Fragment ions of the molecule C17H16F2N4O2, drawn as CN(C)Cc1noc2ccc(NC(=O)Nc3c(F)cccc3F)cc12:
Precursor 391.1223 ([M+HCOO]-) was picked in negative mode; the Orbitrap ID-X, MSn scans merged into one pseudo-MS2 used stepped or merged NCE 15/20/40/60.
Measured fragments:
345.1145 : 25
325.1085 : 4
268.0515 : 6
267.0438 : 6
190.0973 : 4
132.0322 : 46
128.0311 : 100 = C6H4F2N-
118.0295 : 2 = C7H4NO-
108.0251 : 6 = C6H3FN-
88.0189 : 36 = C6H2N-
50.0033 : 2
